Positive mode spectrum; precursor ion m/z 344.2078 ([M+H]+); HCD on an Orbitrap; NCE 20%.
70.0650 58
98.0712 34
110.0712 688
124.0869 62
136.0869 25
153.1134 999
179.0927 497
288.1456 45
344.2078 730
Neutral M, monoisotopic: 343.2008
Chemical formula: C18H25N5O2
IHD? 9
Does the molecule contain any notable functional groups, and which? urea, benzene ring, pyrazole
Structure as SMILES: CCC(C)Oc1ccc(NC(=O)N2CCCn3nc(N)cc3C2)cc1
